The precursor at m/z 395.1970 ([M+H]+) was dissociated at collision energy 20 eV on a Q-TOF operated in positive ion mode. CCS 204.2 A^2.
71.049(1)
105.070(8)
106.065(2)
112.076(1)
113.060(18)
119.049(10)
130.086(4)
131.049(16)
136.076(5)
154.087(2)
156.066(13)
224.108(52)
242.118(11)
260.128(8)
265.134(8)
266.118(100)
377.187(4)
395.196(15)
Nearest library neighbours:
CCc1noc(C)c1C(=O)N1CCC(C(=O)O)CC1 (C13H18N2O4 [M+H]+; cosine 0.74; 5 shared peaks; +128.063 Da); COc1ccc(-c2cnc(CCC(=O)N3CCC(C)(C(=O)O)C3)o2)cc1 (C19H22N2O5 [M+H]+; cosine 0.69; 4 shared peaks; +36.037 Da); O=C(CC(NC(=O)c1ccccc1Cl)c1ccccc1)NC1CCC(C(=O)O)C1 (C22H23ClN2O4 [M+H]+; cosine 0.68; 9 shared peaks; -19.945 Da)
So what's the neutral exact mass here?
394.1893
Which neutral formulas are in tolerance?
C16H26N8O2S (-0.6 ppm), C23H26N2O4 (+1.2 ppm), C12H29ClF2N6O4 (-2.4 ppm), C21H25F3N2O2 (+7.4 ppm); 89 CHNOPSFCl formulas within 10 ppm
Neutral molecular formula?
C23H26N2O4
Write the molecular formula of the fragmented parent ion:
C23H27N2O4+
Major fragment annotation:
266.118 C17H16NO2+, 265.134 C17H17N2O+, 242.118 C15H16NO2+, 224.108 C15H14NO+, 156.066 C7H10NO3+, 131.049 C9H7O+, 119.049 C8H7O+, 113.060 C6H9O2+
Any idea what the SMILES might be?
O=C(NC(CC(=O)NC1(CC(=O)O)CCC1)c1ccccc1)c1ccc(C)cc1
Molecule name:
2-(1-{3-[(4-methylphenyl)formamido]-3-phenylpropanamido}cyclobutyl)acetic acid
